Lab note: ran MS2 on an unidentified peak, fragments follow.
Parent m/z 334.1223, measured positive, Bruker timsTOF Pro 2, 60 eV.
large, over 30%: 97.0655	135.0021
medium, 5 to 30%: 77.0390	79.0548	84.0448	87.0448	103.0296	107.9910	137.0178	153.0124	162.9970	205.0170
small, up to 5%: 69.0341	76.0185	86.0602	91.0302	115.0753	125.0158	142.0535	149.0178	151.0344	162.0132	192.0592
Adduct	[M+H]+
Formula	C16H19N3O3S
Groups	amide, pyridine, morpholine, thiazole
Smiles	CC1CN(C(=O)c2nc3cccnc3s2)CC2(CCCOC2)O1
Name	2-methyl-4-{[1,3]thiazolo[5,4-b]pyridine-2-carbonyl}-1,8-dioxa-4-azaspiro[5.5]undecane
